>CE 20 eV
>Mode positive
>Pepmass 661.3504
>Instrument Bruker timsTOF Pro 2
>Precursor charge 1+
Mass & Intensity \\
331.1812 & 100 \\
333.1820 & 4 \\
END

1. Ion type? [2M+H]+
2. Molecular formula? C22H22N2O
3. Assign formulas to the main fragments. 331.1812 C22H23N2O+
